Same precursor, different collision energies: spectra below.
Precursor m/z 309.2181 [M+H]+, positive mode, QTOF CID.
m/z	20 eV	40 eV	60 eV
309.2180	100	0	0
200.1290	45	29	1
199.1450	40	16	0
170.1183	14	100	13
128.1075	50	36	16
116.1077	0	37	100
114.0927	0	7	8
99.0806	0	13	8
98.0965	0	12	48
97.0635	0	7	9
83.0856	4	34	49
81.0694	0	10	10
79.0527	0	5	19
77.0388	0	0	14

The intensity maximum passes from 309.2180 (C17H29N2O3+) at low energy to 116.1077 (C6H14NO+) at high energy.
Formula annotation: C17H28N2O3
Molecular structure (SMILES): C1(C(=O)N2CC(C(=O)N3CCC(CCO)C3)C2)CCCCC1
